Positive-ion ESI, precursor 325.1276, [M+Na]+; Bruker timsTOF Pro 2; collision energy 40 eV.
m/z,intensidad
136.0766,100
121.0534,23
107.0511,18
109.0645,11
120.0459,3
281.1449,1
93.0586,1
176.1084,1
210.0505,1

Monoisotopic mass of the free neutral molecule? 302.1379. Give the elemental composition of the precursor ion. C15H18N4NaO3+. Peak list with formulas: 136.0766 C8H10NO+, 109.0645 C7H9O+, 107.0511 C7H7O+. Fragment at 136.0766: C8H10NO+. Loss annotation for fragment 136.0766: C7H8N3NaO2. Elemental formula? C15H18N4O3. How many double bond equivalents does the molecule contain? 9. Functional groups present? methoxy, urea, benzene ring. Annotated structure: COc1ccccc1C(NC(=O)NC1CC1)c1noc(C)n1.
